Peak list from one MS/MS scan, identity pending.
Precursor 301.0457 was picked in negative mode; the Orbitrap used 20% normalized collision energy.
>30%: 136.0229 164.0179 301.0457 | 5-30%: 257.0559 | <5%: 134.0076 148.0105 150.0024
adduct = [M-H]-
formula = C15H11FN2O2S
smiles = O=C(Cn1c(=O)sc2ccccc21)Nc1cccc(F)c1
